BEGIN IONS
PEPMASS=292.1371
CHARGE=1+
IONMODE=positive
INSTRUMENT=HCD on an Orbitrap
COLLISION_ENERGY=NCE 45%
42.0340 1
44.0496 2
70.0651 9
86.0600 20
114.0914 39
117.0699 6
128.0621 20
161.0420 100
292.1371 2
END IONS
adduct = [M+H]+
candidate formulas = C14H15F2N5 (+0.9 ppm), C16H21NO2S (+1.8 ppm), C13H22FNO3S (-2.1 ppm); 7 CHNOPSFCl formulas within 5 ppm
formula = C16H21NO2S
fragments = 161.0420 C10H9S+; 114.0914 C6H12NO+; 86.0600 C4H8NO+; 70.0651 C4H8N+
class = Organoheterocyclic compounds > Benzothiophenes > 1-benzothiophenes
smiles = c1cc2sccc2cc1CCOCCCN1CC(O)C1
name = Edonerpic
